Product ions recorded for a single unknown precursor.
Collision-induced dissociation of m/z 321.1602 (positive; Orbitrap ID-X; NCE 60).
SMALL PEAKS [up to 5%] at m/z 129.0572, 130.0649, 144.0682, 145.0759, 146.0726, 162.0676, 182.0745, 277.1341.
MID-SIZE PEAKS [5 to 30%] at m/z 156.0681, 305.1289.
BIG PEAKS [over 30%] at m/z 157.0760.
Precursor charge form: [M+H]+. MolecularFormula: C20H20N2O2. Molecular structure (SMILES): COc1cc2c(cc1OC)CN(c1ccnc3ccccc13)CC2.
